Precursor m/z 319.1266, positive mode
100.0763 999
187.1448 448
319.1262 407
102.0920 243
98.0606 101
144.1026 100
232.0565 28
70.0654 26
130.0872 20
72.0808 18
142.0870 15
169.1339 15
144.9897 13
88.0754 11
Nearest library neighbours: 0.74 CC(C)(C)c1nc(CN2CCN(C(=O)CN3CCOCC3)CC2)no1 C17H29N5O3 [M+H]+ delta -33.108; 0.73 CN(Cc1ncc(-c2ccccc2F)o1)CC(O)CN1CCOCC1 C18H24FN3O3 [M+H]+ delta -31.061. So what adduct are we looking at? [M+H]+. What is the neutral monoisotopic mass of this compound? 318.1184. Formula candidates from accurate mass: C12H22N4O2S2 (+2.8 ppm), C10H24FN2O4PS (+4.7 ppm), C19H23ClS (-5.0 ppm), C17H22N2S2 (-9.8 ppm); 57 CHNOPSFCl formulas within 10 ppm. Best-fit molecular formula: C12H22N4O2S2. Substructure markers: 100.0763 = methylene-morpholinium. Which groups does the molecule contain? alcohol, tertiary amine, thioether, morpholine. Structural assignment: CSc1nnc(CN(C)CC(O)CN2CCOCC2)s1. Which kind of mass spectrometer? Bruker timsTOF Pro 2. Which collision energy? stepped 20/40/60 eV. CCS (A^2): 167.9.
